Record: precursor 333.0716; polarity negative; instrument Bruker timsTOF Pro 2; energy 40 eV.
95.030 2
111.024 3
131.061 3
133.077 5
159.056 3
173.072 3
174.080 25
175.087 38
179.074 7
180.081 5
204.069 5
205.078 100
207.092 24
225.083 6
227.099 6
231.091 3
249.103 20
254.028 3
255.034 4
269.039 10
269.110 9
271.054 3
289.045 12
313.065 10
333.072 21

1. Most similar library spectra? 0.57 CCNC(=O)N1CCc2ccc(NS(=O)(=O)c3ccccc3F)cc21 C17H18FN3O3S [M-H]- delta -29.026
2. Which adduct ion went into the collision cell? [M-H]-
3. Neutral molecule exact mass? 334.0787
4. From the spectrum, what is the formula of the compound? C16H15FN2O3S
5. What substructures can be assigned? amide; aniline nitrogen; sulfonamide; benzene ring; aryl fluoride
6. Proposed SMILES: CC(=O)N1Cc2ccc(NS(=O)(=O)c3ccccc3F)cc2C1
